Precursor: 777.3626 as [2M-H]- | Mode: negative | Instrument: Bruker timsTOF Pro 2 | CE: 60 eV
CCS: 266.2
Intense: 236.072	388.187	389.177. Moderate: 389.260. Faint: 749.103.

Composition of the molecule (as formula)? C22H23N5O2. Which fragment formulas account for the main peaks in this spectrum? 236.072 C15H10NO2-. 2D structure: O=C(NCC(=O)N1CCCCC1c1nc[nH]n1)c1ccc(-c2ccccc2)cc1.
